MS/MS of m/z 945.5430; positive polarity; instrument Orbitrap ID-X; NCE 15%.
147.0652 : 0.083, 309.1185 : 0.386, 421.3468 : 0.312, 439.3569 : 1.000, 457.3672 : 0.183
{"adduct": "[M+H]+", "formula": "C48H80O18", "precursor_ion": "C48H81O18+", "fragments": "457.3672 C30H49O3+, 439.3569 C30H47O2+, 421.3468 C30H45O+", "groups": "alcohol, glycoside", "smiles": "CC1OC(OC2C(COC3OC(CO)C(O)C(O)C3O)OC(OC3CCC4(C)C(CCC5(C)C4CC=C4C6CC(C)(C)CCC6(CO)C(O)CC45C)C3(C)CO)C(O)C2O)C(O)C(O)C1O", "name": "Nepasaikosaponin k"}
